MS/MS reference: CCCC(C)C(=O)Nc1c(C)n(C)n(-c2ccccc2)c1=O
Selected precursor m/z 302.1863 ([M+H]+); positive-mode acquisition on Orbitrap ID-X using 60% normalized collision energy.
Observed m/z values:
m/z | Height | ion
:--- | :--- | :---
41.0384 | 19 | C3H5+
43.0541 | 31 | C3H7+
56.0492 | 94 | C3H6N+
71.0852 | 100 | C5H11+
83.0601 | 21 | C4H7N2+
94.0649 | 13 | C6H8N+
104.0492 | 6 | 
146.0600 | 4 | 
159.0916 | 11 | C10H11N2+
209.1290 | 6 | C11H17N2O2+
240.1139 | 5 | C14H14N3O+
